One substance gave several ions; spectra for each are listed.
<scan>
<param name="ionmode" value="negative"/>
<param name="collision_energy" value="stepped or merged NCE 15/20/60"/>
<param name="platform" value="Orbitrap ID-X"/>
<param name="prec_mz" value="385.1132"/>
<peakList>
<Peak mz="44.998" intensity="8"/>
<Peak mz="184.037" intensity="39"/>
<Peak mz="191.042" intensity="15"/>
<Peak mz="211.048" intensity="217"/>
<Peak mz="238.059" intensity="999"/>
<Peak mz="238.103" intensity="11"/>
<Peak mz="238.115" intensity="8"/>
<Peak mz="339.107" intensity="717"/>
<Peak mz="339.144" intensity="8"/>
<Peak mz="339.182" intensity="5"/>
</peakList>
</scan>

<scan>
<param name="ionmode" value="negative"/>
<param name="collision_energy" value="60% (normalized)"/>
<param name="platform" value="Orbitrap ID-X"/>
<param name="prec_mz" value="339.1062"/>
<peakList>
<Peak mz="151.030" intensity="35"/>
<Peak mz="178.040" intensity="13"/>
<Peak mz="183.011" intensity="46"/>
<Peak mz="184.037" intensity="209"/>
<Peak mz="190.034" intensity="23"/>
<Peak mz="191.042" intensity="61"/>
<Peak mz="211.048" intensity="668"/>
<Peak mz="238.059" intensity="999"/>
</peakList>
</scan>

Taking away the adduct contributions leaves 340.1150 from 385.1132 as [M+HCOO]-; 340.1135 from 339.1062 as [M-H]-.
Formula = C15H15F3N4O2
Fragments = from the [M+HCOO]- precursor, 339.107 C15H14F3N4O2-, 238.059 C11H7F3N3-
Smiles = CC(CO)NC(=O)Nc1cnc(-c2cccc(C(F)(F)F)c2)cn1
